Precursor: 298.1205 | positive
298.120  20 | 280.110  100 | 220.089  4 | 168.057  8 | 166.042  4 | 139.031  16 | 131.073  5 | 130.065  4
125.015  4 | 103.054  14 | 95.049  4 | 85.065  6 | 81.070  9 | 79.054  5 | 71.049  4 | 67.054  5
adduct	[M+H]+
neutral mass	297.1132
candidate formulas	C15H20ClNO3 (+0.2 ppm), C11H18F3N3OS (+3.2 ppm), C12H21ClFNO4 (-3.7 ppm); 15 CHNOPSFCl formulas within 5 ppm
formula	C15H20ClNO3
fragments	280.110 C15H19ClNO2+; 139.031 C8H8Cl+; 103.054 C8H7+
groups	carboxylic acid; alcohol; tertiary amine; benzene ring; piperidine; aryl chloride
smiles	O=C(O)CC1CCN(CC(O)c2cccc(Cl)c2)CC1
instrument	Orbitrap ID-X, MSn scans merged into one pseudo-MS2
collision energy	stepped or merged NCE 20/30/40/60
